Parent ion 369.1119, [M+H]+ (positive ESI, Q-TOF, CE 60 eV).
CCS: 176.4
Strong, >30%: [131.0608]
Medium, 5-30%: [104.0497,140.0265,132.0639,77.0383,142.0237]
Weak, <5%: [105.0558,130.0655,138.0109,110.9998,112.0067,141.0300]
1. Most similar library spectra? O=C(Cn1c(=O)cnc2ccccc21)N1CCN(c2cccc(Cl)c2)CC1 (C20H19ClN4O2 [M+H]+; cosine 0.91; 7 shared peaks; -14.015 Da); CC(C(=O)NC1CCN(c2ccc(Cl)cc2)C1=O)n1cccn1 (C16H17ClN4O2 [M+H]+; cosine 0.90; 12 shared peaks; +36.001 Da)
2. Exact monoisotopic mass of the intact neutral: 368.1040
3. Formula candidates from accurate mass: C15H18FN4O4P (-0.9 ppm), C19H17ClN4O2 (+1.7 ppm), C14H23ClFN2O4P (-5.9 ppm); 139 CHNOPSFCl formulas within 10 ppm
4. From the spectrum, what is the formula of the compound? C19H17ClN4O2
5. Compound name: N-[(1H-1,3-benzodiazol-2-yl)methyl]-1-(4-chlorophenyl)-5-oxopyrrolidine-3-carboxamide
6. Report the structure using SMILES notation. O=C(NCc1nc2ccccc2[nH]1)C1CC(=O)N(c2ccc(Cl)cc2)C1
